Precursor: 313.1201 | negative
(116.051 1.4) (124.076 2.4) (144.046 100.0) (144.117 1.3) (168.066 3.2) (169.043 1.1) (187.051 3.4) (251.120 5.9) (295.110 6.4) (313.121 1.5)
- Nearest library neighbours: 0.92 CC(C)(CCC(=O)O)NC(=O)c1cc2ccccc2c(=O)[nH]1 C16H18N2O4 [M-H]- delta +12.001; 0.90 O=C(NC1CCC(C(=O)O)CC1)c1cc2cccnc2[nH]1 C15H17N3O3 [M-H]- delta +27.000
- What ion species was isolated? [M-H]-
- Neutral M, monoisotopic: 314.1267
- Predicted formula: C17H18N2O4
- Which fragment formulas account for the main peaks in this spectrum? 295.110 C17H15N2O3-; 251.120 C16H15N2O-; 187.051 C10H7N2O2-; 168.066 C8H10NO3-; 144.046 C9H6NO-
- Structural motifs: carboxylic acid; amide; benzene ring; pyridine
- SMILES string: O=C(NC1CCCC(C(=O)O)C1)c1cc2ccccc2c(=O)[nH]1
- Instrument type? Bruker timsTOF Pro 2
- Collision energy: 40 eV
- CCS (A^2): 176.9
